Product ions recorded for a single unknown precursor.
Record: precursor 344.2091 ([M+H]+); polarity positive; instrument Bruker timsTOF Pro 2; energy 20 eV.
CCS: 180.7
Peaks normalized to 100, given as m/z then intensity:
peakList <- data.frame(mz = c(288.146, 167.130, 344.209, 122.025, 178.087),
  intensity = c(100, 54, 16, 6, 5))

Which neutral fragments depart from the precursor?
C4H8 (butene) to 288.146
Neutral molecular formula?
C18H25N5O2
Propose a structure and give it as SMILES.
CC(C)COc1ncccc1C(=O)N1CCC(c2nncn2C)CC1
What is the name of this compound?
3-[4-(4-methyl-4H-1,2,4-triazol-3-yl)piperidine-1-carbonyl]-2-(2-methylpropoxy)pyridine
